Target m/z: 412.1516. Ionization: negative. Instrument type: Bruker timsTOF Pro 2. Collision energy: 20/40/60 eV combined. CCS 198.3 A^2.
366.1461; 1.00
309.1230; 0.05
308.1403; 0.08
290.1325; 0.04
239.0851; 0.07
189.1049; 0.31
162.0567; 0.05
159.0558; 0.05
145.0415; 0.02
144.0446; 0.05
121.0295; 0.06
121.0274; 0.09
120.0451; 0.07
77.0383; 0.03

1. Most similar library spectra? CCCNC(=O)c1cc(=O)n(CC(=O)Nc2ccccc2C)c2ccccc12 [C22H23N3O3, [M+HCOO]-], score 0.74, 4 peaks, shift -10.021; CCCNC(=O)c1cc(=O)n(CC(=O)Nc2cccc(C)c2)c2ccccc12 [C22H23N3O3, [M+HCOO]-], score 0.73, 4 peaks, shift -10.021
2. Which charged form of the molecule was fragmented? [M+HCOO]-
3. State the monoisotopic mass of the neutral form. 367.1532
4. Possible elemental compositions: C20H21N3O4 (+0.5 ppm), C20H27ClFNS (-0.8 ppm), C18H23F2N3OS (+1.1 ppm), C15H24F3N3O2S (-2.0 ppm), C13H21ClF3N7 (+9.5 ppm); 74 CHNOPSFCl formulas within 10 ppm
5. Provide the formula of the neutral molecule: C20H21N3O4
6. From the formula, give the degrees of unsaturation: 12
7. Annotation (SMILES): NC(=O)COc1ccccc1C(=O)N1CCN(C(=O)c2ccccc2)CC1
